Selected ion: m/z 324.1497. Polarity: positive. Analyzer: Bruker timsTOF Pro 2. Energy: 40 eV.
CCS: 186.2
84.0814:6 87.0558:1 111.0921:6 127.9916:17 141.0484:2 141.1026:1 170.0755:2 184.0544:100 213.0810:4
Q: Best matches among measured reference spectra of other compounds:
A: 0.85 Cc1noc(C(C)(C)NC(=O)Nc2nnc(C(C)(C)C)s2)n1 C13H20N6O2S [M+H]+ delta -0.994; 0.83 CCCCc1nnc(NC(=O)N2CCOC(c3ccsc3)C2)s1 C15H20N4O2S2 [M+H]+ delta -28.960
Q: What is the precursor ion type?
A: [M+H]+
Q: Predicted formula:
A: C14H21N5O2S
Q: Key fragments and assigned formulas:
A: 213.0810 C8H13N4OS+, 184.0544 C7H10N3OS+, 127.9916 C3H2N3OS+, 111.0921 C6H11N2+, 84.0814 C5H10N+
Q: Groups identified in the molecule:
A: lactam; urea
Q: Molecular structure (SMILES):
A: CC(C)(C)c1nnc(NC(=O)N2CC(=O)N(CC3CC3)C2)s1
